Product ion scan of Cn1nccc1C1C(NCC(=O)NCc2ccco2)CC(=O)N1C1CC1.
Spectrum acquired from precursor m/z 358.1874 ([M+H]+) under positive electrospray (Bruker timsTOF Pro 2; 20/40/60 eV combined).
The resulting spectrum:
peak_mz: 81.0340, 94.0656, 95.0608, 119.0608, 121.0764, 147.0723, 148.0871, 155.0819, 176.0822, 176.1187, 204.0770, 204.1136, 233.1401, 276.1364, 301.1300, 358.1878
I: 100, 5, 14, 6, 11, 8, 7, 7, 21, 20, 5, 49, 9, 10, 24, 14
assignment: C5H5O+, C6H8N+, C5H7N2+, C7H7N2+, C7H9N2+, -, C8H10N3+, C7H11N2O2+, C9H10N3O+, C10H14N3+, C10H10N3O2+, C11H14N3O+, C12H17N4O+, C14H18N3O3+, C15H17N4O3+, C18H24N5O3+
